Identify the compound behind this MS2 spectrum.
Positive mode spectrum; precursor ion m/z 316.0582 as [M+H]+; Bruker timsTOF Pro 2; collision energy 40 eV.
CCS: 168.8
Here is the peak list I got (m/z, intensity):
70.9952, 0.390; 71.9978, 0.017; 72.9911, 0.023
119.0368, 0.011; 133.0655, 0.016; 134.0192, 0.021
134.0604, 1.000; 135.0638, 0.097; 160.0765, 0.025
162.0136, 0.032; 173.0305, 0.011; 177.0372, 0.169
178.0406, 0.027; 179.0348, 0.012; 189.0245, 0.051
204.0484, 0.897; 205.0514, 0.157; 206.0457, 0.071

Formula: C15H13N3OS2
Smiles: COc1ccc(-c2nc(CSc3cnccn3)cs2)cc1
